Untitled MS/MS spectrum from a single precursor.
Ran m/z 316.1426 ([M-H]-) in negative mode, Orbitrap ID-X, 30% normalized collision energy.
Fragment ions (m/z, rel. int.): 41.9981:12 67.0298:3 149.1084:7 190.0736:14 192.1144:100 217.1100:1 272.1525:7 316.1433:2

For [M-H]- the neutral molecule weighs 316.1426 + 1.0073 = 317.1499.
Candidates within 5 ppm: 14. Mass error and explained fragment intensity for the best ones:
C12H20FN5O4 -0.2 ppm, 89%
C8H25ClN7O2P +0.9 ppm, 88%
C15H19N5O3 +3.4 ppm, 100%
Most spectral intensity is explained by C15H19N5O3; it sits at +3.4 ppm with RDBE 9.
Fragment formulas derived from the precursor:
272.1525 C14H18N5O-, loss of carbon dioxide (CO2)
192.1144 C10H14N3O-, loss of C5H4N2O2
190.0736 C8H8N5O-, loss of C7H10O2
149.1084 C9H13N2-, loss of C6H5N3O3
41.9981 CNO-, loss of C14H18N4O2; cyanate
Substructure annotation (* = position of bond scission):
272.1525 *Cn1ccc(NC(=O)c2cnn(C3CCCCC3)c2)n1
192.1144 *NC(=O)c1cnn(C2CCCCC2)c1
190.0736 *Cn1ccc(NC(=O)c2cnn(*)c2)n1
149.1084 *c1cnn(C2CCCCC2)c1
Output: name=2-[3-(1-cyclohexyl-1H-pyrazole-4-amido)-1H-pyrazol-1-yl]acetic acid; formula=C15H19N5O3; smiles=O=C(O)Cn1ccc(NC(=O)c2cnn(C3CCCCC3)c2)n1
